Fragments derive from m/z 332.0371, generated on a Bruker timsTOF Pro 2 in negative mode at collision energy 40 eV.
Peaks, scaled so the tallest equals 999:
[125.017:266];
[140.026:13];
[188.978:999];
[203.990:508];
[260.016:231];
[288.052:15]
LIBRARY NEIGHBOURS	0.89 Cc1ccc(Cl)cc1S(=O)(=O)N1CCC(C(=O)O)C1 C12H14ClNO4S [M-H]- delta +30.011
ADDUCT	[M-H]-
NEUTRAL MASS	333.0438
FORMULA	C13H16ClNO5S
FRAGMENTS	260.016 C10H11ClNO3S-, 203.990 C7H7ClNO2S-, 188.978 C7H6ClO2S-, 125.017 C7H6Cl-
NAME	rac-3-chloro-5-{[(2R,3R)-3-hydroxy-2-methylpyrrolidin-1-yl]sulfonyl}-2-methylbenzoic acid
SMILES	Cc1c(Cl)cc(S(=O)(=O)N2CCC(O)C2C)cc1C(=O)O
